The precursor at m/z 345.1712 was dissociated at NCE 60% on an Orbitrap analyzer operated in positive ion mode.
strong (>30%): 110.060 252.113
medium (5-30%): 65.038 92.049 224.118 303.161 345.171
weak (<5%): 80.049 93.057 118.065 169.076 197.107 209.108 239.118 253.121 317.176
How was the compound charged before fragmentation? [M+H]+
Based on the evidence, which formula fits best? C21H20N4O
What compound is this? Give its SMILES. Cc1ccc(-c2nc(C)c3c(n2)N(Cc2ccccn2)C(=O)CC3)cc1
